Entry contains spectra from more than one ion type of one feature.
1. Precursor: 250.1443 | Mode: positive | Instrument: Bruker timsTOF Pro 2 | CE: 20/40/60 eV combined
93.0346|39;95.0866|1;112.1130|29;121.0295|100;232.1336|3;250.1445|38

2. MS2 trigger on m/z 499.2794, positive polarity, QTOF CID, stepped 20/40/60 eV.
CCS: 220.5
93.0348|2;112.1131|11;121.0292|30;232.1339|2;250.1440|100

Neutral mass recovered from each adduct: 249.1370 from 250.1443 as [M+H]+, 249.1361 from 499.2794 as [2M+H]+.
Formula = C14H19NO3
Fragments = from the [M+H]+ precursor, 121.0295 C7H5O2+; 112.1130 C7H14N+; 93.0346 C6H5O+
Smiles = CC1CCCN(C(=O)c2cccc(O)c2)C1CO
Name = 3-[2-(hydroxymethyl)-3-methylpiperidine-1-carbonyl]phenol
